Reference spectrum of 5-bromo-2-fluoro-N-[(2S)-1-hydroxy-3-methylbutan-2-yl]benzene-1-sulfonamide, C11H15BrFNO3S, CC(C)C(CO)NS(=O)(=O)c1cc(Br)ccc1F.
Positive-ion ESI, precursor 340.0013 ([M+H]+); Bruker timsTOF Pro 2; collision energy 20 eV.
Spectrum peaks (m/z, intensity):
253.9281 (1000), 236.9023 (878), 69.0688 (261), 94.0240 (67), 188.9384 (43), 84.0792 (36), 202.9423 (24)
Ion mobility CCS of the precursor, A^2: 161.2
